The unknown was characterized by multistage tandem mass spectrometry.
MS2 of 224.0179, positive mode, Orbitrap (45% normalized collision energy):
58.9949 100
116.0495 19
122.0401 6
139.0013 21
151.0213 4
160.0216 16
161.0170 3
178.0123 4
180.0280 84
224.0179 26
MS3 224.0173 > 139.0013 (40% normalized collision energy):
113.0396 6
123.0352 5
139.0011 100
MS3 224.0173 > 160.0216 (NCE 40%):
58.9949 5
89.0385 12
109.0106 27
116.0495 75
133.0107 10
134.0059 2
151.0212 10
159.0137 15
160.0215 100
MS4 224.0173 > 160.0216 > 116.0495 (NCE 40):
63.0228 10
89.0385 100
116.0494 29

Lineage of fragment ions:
C10H7FNO2S+ -(CHFO2)-> C9H6NS+ -(CS)-> C8H6N+
Precursor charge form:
[M+H]+
Identify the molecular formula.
C10H6FNO2S
Compound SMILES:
O=C(O)c1cnc(-c2ccccc2F)s1
Compound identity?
2-(2-fluorophenyl)-1,3-thiazole-5-carboxylic acid
